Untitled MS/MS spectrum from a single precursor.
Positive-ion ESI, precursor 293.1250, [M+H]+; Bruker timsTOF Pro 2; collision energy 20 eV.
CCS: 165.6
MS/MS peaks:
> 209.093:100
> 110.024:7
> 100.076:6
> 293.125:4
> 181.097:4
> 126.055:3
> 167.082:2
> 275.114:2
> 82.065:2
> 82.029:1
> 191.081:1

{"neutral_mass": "292.1172", "precursor_ion": "C13H17N4O4+", "fragments": "209.093 C10H13N2O3+, 110.024 C5H4NO2+, 100.076 C5H10NO+", "formula": "C13H16N4O4", "smiles": "Cc1cc(C(=O)N2CCOC(C)C2c2nc(C)no2)on1"}
